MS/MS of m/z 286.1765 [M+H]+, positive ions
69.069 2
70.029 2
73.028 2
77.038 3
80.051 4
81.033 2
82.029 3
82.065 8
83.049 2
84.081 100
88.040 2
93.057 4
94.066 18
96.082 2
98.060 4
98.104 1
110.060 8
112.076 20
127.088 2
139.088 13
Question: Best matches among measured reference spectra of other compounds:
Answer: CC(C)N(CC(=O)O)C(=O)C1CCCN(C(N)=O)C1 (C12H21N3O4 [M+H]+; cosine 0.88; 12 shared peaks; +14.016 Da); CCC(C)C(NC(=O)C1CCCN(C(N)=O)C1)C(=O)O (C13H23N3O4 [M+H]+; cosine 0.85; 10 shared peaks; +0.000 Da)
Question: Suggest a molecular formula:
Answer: C13H23N3O4
Question: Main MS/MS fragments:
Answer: 112.076 C6H10NO+, 94.066 C6H8N+, 84.081 C5H10N+
Question: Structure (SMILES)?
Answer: CC(C)CC(NC(=O)C1CCCN(C(N)=O)C1)C(=O)O
Question: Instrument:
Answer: Bruker timsTOF Pro 2
Question: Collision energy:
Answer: 60 eV
Question: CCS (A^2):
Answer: 168.3
